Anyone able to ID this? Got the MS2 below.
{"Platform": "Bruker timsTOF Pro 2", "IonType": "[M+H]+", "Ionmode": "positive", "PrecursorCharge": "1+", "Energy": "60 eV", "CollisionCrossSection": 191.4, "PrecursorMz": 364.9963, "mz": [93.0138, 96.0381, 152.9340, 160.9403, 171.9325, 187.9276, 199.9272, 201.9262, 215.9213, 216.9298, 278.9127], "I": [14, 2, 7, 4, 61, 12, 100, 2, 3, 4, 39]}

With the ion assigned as [M+H]+, the free molecule has mass 364.9963 - 1.0073 = 363.9890.
Elemental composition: C12H14BrFN2O3S, -0.6 ppm, RDBE 6.
Key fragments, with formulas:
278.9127 C8H5BrFO3S+, loss of C4H10N2
199.9272 C7H2BrFO+, loss of C5H13N2O2S
171.9325 C6H2BrF+, loss of C6H13N2O3S
What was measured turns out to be C1C(N)CCN1C(=O)c1cc(Br)cc(S(C)(=O)=O)c1F, i.e. C12H14BrFN2O3S.
